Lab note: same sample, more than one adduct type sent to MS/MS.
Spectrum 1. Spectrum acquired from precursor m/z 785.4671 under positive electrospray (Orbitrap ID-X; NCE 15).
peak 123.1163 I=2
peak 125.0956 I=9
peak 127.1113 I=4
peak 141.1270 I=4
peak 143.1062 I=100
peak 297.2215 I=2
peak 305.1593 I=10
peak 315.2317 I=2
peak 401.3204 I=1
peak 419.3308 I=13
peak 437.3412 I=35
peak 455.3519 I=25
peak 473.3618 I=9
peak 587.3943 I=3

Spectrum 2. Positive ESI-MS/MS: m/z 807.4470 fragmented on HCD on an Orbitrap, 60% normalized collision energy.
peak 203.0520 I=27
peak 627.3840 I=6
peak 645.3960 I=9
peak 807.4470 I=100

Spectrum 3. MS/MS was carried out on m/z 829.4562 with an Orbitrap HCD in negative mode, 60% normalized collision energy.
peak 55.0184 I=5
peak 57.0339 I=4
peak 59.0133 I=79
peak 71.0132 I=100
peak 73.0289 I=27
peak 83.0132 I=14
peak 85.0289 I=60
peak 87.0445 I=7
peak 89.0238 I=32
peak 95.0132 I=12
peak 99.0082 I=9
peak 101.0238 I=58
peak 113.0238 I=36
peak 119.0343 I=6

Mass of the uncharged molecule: 784.4598 from 785.4671 as [M+H]+, 784.4578 from 807.4470 as [M+Na]+, 784.4580 from 829.4562 as [M+HCOO]-.
Molecular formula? C41H68O14
Which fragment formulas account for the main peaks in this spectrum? from the [M+Na]+ precursor, 645.3960 C35H58NaO9+; 627.3840 C35H56NaO8+; 203.0520 C6H12NaO6+
Classification: Lipids and lipid-like molecules > Steroids and steroid derivatives
SMILES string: CC(C)(OC1OC(CO)C(O)C(O)C1O)C1CCC(C)(C2C(O)CC3(C)C4CC(O)C5C(C)(C)C(OC6OCC(O)C(O)C6O)CCC56CC46CCC23C)O1
Which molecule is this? Isoastragaloside IV
